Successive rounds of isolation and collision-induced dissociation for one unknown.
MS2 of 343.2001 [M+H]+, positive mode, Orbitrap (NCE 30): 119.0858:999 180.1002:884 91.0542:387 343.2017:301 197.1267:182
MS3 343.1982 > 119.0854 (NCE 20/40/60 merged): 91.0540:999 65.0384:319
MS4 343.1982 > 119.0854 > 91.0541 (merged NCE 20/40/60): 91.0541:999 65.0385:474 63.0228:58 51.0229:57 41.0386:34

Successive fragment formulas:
C18H26F3N2O+ -(C9H15F3N2O)-> C9H11+ -(C2H4)-> C7H7+
- Give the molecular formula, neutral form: C18H25F3N2O
- Output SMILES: CCC(C(=O)NCC1CCN(CC(F)(F)F)CC1)c1ccccc1
